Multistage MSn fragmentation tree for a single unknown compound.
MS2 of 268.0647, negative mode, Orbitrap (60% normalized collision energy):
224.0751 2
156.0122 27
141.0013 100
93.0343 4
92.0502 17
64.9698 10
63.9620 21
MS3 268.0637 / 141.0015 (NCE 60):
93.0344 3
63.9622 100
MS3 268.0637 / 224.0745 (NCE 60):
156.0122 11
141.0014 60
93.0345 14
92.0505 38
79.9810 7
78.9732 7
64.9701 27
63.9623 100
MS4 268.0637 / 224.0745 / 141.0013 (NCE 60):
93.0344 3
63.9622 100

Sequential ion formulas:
C12H14NO4S-, minus C6H9NO2 gives C6H5O2S-
C12H14NO4S-, minus CO2 gives C11H14NO2S-, minus C5H9N gives C6H5O2S-
ADDUCT	[M-H]-
FORMULA	C12H15NO4S
SMILES	S(=O)(=O)(c1ccccc1)N1CCCC(C(=O)O)C1
NAME	1-(phenylsulfonyl)piperidine-3-carboxylic acid
